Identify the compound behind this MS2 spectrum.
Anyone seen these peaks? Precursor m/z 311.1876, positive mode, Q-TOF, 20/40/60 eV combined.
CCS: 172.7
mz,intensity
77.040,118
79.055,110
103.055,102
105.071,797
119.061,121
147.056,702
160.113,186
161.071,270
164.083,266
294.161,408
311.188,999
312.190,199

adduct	[M+H]+
fragments	294.161 C18H20N3O+, 164.083 C8H10N3O+, 161.071 C9H9N2O+, 147.056 C8H7N2O+, 105.071 C8H9+
neutral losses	H3N (ammonia) to 294.161
diagnostic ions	77.040 = phenyl
formula	C18H22N4O
groups	amide; tertiary amine; benzene ring; pyridine; piperazine
smiles	NC(=O)c1cccnc1N1CCN(CCc2ccccc2)CC1
